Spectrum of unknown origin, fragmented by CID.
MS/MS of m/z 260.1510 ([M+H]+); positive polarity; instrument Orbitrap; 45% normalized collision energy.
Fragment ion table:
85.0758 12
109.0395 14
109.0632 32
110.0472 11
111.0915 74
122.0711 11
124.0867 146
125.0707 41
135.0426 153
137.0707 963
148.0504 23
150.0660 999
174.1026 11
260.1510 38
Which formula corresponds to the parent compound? C13H17N5O. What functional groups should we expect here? amide; aniline nitrogen; pyridine; pyrazole. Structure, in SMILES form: n1(C)nc(C)c(C(=O)Nc2ccc(NC)nc2)c1C.
